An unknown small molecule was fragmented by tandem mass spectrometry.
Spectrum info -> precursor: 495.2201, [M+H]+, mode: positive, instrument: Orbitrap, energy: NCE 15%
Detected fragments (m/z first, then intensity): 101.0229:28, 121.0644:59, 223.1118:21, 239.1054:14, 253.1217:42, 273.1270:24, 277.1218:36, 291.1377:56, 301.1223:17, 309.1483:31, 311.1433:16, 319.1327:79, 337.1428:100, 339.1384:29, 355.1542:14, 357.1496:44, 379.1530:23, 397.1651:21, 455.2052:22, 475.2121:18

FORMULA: C26H32F2O7
CLASS: Steroids and steroid derivatives / Pregnane steroids
NAME: fluocinonide
SMILES: CC(=O)OCC(=O)C12OC(C)(C)OC1CC1C3CC(F)C4=CC(=O)C=CC4(C)C3(F)C(O)CC12C
